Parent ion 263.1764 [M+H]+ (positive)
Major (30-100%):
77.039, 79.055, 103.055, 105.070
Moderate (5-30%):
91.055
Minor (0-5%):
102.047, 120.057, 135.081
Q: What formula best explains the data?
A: C15H22N2O2
Q: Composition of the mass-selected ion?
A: C15H23N2O2+
Q: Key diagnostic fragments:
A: 91.055 = benzyl/tropylium, 77.039 = phenyl
Q: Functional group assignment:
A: amide; methoxy; secondary amine; benzene ring
Q: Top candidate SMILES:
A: COc1cccc(CNC2(C(N)=O)CCCC2)c1C
Q: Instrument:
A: Bruker timsTOF Pro 2
Q: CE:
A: 60 eV
